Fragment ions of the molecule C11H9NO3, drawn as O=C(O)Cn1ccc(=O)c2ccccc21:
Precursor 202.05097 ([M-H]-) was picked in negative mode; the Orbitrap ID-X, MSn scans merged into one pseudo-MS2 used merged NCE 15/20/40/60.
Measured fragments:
202.05031(7) = C11H8NO3-
158.06074(100) = C10H8NO-
157.05309(18) = C10H7NO-
144.04519(2) = C9H6NO-
130.06605(5) = C9H8N-
128.05044(17) = C9H6N-
102.03482(21)
65.99833(4)
52.01906(13)
